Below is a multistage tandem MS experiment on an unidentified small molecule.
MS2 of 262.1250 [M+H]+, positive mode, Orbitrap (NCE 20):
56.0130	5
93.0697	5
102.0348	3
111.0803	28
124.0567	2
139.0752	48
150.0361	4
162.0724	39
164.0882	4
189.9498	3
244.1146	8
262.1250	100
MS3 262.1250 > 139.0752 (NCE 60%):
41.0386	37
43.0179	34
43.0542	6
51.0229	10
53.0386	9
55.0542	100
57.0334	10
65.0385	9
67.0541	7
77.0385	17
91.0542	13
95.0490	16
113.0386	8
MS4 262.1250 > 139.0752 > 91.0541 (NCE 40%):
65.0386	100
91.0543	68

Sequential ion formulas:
C12H18F2NO3+ -(C4H7F2NO)-> C8H11O2+ -(CH4O2)-> C7H7+
1. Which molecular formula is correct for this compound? C12H17F2NO3
2. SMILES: CC1(C)OCC2CC21C(=O)N1CC(OC(F)F)C1
